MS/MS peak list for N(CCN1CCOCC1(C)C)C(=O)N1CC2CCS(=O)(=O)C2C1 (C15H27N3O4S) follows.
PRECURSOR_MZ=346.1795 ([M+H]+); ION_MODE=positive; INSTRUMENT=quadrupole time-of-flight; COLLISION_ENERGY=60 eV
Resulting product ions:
70.066 / 2
71.061 / 3
79.055 / 8
81.070 / 11
94.065 / 3
96.045 / 8
99.056 / 3
113.071 / 8
137.072 / 2
138.079 / 8
139.087 / 100
145.032 / 3
162.059 / 3
187.054 / 5
188.038 / 13
231.080 / 50
